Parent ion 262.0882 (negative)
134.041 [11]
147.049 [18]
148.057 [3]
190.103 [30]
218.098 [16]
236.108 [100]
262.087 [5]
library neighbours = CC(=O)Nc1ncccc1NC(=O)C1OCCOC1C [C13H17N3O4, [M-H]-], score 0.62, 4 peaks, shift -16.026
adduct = [M-H]-
neutral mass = 263.0958
formula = C14H14FNO3
neutral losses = CO2 (carbon dioxide) to 218.098
smiles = CC(C)CN1C(=O)C(=CC(=O)O)c2cccc(F)c21
instrument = Orbitrap ID-X, MSn scans merged into one pseudo-MS2
collision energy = merged NCE 15/20/40/60
